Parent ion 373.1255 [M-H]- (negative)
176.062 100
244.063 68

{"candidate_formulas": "C15H28ClFO5S (-0.6 ppm), C17H19FN6OS (+0.7 ppm), C12H22N8O2S2 (+5.5 ppm), C19H19F5O2 (+6.0 ppm), C11H18N8O7 (+7.8 ppm); 112 CHNOPSFCl formulas within 10 ppm", "formula": "C17H19FN6OS", "smiles": "n1(-c2ccc(F)cc2)nc(C(=O)Nc2nnc(C(CC)CC)s2)nc1C", "instrument": "Bruker timsTOF Pro 2", "collision_energy": "40 eV", "ccs": "257.6"}
